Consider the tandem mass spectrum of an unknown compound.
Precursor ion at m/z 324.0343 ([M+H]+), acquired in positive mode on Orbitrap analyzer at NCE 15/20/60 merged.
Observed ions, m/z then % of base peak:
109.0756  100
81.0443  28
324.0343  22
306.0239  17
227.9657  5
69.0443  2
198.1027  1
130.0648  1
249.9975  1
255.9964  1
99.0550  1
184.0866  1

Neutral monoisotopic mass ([M+H]+): 324.0343 - 1.0073 = 323.0270 Da
The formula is C13H14BrN3O2 (+0.3 ppm, RDBE 8).
Peak-by-peak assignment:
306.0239 C13H13BrN3O+, loss of water (H2O)
227.9657 C8H7BrNO2+, loss of C5H8N2
109.0756 C6H9N2+, loss of C7H6BrNO2
81.0443 C4H5N2+, loss of C9H10BrNO2
Fragment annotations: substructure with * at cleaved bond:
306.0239 *C(=O)c1cc(Br)cc(NCCCn2cccn2)c1
227.9657 *CNc1cc(Br)cc(C(=O)O)c1
109.0756 *CCCn1cccn1
81.0443 *Cn1cccn1
The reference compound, O=C(O)c1cc(Br)cc(NCCCn2cccn2)c1, has the formula C13H14BrN3O2.
